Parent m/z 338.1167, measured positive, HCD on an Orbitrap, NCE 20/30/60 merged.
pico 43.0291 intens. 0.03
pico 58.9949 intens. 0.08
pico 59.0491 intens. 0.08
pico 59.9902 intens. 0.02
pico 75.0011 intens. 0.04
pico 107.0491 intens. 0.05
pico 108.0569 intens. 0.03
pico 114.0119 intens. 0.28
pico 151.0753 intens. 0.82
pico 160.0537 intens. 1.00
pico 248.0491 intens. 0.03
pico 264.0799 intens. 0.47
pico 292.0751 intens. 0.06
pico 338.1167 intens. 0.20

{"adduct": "[M+H]+", "formula": "C15H19N3O4S", "fragments": "264.0799 C12H14N3O2S+; 160.0537 C5H10N3OS+; 151.0753 C9H11O2+", "diagnostic_ions": "107.0491 = hydroxybenzyl", "smiles": "CCOCc1nnc(NC(=O)Cc2ccc(OC)c(OC)c2)s1"}
